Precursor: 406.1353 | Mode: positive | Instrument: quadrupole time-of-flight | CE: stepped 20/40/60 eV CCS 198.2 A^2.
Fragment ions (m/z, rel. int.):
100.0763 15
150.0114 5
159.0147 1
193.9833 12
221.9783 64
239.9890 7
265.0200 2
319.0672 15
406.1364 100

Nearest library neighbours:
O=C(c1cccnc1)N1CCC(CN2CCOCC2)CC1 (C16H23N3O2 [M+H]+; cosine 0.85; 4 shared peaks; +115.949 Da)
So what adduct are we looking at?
[M+H]+
Deduce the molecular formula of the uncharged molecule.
C20H24ClN3O2S
Which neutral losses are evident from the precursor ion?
C4H9NO (morpholine) to 319.0672
Fingerprint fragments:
100.0763 = methylene-morpholinium
What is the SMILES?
O=C(c1csc(-c2ccc(Cl)cc2)n1)N1CCCC(CN2CCOCC2)C1
